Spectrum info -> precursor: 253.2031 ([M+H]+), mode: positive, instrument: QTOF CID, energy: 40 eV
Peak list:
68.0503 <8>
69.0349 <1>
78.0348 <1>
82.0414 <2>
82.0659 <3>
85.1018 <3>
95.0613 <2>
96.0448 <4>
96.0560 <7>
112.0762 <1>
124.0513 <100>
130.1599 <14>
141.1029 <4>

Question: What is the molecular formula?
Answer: C13H24N4O
Question: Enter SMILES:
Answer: CCC(CC)CN(CC)C(=O)CCc1c[nH]nn1
